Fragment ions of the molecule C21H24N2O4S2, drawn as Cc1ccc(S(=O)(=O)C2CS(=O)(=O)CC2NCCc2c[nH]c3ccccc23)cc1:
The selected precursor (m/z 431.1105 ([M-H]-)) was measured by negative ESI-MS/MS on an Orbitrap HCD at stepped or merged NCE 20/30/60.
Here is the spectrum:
63.962 241 "O2S-"
64.970 78 "HO2S-"
91.054 47 "C7H7-"
129.057 57 "C9H7N-"
155.016 999 "C7H7O2S-"
181.031 78 "C9H9O2S-"
185.107 714 "C12H13N2-"
431.108 51 "C21H23N2O4S2-"
